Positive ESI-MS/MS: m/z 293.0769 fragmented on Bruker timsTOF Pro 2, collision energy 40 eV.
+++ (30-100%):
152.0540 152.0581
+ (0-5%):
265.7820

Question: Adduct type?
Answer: [M+H]+
Question: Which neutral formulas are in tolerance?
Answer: C14H16N2OS2 (-2.7 ppm), C7H18Cl2N4O4 (-3.0 ppm), C7H16ClF2N4O2P (+9.9 ppm); 60 CHNOPSFCl formulas within 10 ppm
Question: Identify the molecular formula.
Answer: C14H16N2OS2
Question: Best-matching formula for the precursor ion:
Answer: C14H17N2OS2+
Question: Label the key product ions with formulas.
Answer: 152.0540 C8H10NS+
Question: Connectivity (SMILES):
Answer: C1(NC(=O)Cc2cccs2)(c2nccs2)CCCC1
